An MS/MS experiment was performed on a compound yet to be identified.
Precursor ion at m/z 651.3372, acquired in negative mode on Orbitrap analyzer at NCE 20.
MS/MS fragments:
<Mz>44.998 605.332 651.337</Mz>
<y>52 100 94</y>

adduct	[M+HCOO]-
formula	C33H50O10
smiles	C=C(CCC1=C(C)C2C(CC3C4CC=C5CC(O)CC(O)C5(C)C4C(O)CC32C)O1)COC1OC(CO)C(O)C(O)C1O
name	(1beta,3beta,9xi,11alpha,14xi)-1,3,11-Trihydroxyfurosta-5,20(22),25-trien-27-yl beta-D-glucopyranoside
